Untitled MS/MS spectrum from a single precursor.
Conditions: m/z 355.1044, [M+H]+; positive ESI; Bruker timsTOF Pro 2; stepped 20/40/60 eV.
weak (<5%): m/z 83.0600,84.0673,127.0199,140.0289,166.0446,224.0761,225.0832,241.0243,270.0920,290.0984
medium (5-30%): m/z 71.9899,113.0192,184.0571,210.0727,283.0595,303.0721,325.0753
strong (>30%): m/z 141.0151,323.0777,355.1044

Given [M+H]+, one obtains M = 355.1044 - 1.0073 = 354.0971 Da.
Taking C15H16F2N4O2S from the 113 candidates at 10 ppm (+2.6 ppm error, RDBE 9).
Annotated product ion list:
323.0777 C14H13F2N4OS+, loss of methanol (CH4O)
210.0727 C11H10F2NO+, loss of C4H7N3OS
184.0571 C9H8F2NO+, loss of C6H9N3OS
141.0151 C7H3F2O+, loss of C8H14N4OS
113.0192 C6H3F2+, loss of C9H14N4O2S
Each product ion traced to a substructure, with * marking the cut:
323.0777 *Cc1nsc(N2CCN(C(=O)c3c(F)cccc3F)CC2)n1
210.0727 *CCN(CC*)C(=O)c1c(F)cccc1F
141.0151 *C(=O)c1c(F)cccc1F
113.0192 *c1c(F)cccc1F
Which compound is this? 1-(2,6-difluorobenzoyl)-4-[3-(methoxymethyl)-1,2,4-thiadiazol-5-yl]piperazine, C15H16F2N4O2S, SMILES C(=O)(c1c(F)cccc1F)N1CCN(c2nc(COC)ns2)CC1.
